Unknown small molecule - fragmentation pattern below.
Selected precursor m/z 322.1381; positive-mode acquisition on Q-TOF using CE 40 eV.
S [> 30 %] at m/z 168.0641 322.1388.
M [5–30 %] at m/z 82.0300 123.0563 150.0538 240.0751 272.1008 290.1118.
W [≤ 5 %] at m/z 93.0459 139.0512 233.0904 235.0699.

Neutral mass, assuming [M+H]+: 322.1381 - 1.0073 = 321.1308 Da.
Candidates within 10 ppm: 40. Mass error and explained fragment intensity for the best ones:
C14H22F2NO3P +0.9 ppm, 97%
C9H20N7O4P -1.9 ppm, 97%
C13H18F3N3O3 +2.5 ppm, 95%
Both C13H18F3N3O3 and C9H20N7O4P account for the product ions equally. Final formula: C13H18F3N3O3 (+2.5 ppm, RDBE 5).
MS2 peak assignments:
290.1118 C12H15F3N3O2+, loss of methanol (CH4O)
272.1008 C12H13F3N3O+, loss of CH6O2
240.0751 C11H9F3N3+, loss of C2H10O3
168.0641 C6H9F3NO+, loss of C7H10N2O2
Bond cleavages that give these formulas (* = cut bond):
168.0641 *N1CCC(O)(C(F)(F)F)CC1
Answer: 1-[6-methoxy-2-(methoxymethyl)pyrimidin-4-yl]-4-(trifluoromethyl)piperidin-4-ol; C13H18F3N3O3; C(OC)c1nc(OC)cc(N2CCC(O)(C(F)(F)F)CC2)n1
